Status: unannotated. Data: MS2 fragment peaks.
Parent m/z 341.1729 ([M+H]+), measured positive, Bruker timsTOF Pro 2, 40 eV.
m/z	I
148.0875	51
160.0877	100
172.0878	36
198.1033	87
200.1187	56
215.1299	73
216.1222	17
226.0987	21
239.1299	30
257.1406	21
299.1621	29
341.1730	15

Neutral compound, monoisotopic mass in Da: 340.1648
What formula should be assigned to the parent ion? C17H21N6O2+
Propose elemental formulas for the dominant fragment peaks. 299.1621 C15H19N6O+, 239.1299 C14H15N4+, 215.1299 C12H15N4+, 200.1187 C12H14N3+, 198.1033 C12H12N3+, 172.0878 C10H10N3+, 160.0877 C9H10N3+, 148.0875 C8H10N3+
Losses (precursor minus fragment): C2H2O (ketene) to 299.1621
Which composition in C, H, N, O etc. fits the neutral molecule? C17H20N6O2
Putative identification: N-[3-(3-methyl-1,2,4-oxadiazol-5-yl)-1-(1-methyl-1H-1,3-benzodiazol-2-yl)pyrrolidin-3-yl]acetamide
Annotation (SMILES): o1nc(C)nc1C1(NC(C)=O)CCN(c2nc3ccccc3n2C)C1
